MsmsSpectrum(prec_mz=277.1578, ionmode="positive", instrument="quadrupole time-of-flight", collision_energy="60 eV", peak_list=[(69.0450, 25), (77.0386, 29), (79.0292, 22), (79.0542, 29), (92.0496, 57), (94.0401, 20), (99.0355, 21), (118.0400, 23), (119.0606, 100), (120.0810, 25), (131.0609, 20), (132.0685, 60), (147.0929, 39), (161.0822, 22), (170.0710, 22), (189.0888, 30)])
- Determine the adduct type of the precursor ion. [M+H]+
- Empirical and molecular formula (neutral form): C13H17FN6
- Which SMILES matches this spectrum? CC1(F)CCCN(c2cc(-n3cccn3)nc(N)n2)C1
